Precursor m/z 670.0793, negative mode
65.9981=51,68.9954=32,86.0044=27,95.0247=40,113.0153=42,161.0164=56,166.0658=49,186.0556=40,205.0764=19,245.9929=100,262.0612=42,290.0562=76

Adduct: [M+HCOO]-
Formula: C26H17ClF9N3O3
Fragments: 166.0658 C12H8N-, 113.0153 C4H2FN2O-, 95.0247 C4H3N2O-, 86.0044 C3HFNO-, 68.9954 CF3-, 65.9981 C3NO-
Class: Benzenoids > Naphthalenes > Naphthalenecarboxylic acids and derivatives
Smiles: O=C(CNC(=O)c1ccc(C2=NOC(c3cc(Cl)cc(C(F)(F)F)c3)(C(F)(F)F)C2)c2ccccc12)NCC(F)(F)F
Name: Afoxolaner
Instrument: Orbitrap ID-X
Collision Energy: NCE 60%
